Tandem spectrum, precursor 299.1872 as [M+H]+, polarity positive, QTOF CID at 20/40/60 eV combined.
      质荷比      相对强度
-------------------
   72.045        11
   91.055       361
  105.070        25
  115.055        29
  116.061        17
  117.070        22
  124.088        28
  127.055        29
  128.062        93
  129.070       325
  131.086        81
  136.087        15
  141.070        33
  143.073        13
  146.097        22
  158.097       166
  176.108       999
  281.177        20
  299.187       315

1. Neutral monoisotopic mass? 298.1794
2. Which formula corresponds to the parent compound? C17H22N4O
3. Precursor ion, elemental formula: C17H23N4O+
4. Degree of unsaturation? 9
5. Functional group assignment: alcohol, tertiary amine, benzene ring, pyrrolidine
6. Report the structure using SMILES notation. C1CCCc2nnc(CN3CC(O)CC3c3ccccc3)n21
7. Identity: 5-phenyl-1-({5H,6H,7H,8H-[1,2,4]triazolo[4,3-a]pyridin-3-yl}methyl)pyrrolidin-3-ol
